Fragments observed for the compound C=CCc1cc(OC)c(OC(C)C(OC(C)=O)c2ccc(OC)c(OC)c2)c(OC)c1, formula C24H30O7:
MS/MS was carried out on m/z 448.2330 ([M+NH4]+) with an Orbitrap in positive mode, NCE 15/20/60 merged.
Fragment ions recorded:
79.0543=3 [C6H7+]; 91.0544=2 [C7H7+]; 103.0544=4 [C8H7+]; 105.0701=9 [C8H9+]; 107.0493=2 [C7H7O+]; 118.0415=11 [C8H6O+]; 124.0521=4 [C7H8O2+]; 133.0651=12 [C9H9O+]; 135.0807=2 [C9H11O+]; 150.0679=6 [C9H10O2+]; 165.0914=5 [C10H13O2+]; 193.0863=100 [C11H13O3+]; 371.1862=7 [C22H27O5+]
